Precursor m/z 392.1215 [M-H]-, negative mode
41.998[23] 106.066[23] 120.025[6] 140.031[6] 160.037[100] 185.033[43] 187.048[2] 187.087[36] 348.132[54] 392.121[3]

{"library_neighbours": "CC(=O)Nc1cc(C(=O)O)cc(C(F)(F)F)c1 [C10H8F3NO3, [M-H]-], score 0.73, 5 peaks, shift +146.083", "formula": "C19H18F3N3O3", "fragments": "348.132 C18H17F3N3O-; 187.087 C11H11N2O-; 185.033 C8H4F3N2-; 160.037 C7H5F3N-; 140.031 C7H4F2N-; 120.025 C7H3FN-; 106.066 C7H8N-; 41.998 CNO-", "neutral_losses": "CO2 (carbon dioxide) to 348.132", "rdbe": "11", "smiles": "Cc1ccc(N2CC(CNC(=O)Nc3ccccc3C(F)(F)F)OC2=O)cc1", "instrument": "Orbitrap ID-X", "collision_energy": "stepped or merged NCE 15/20/60"}
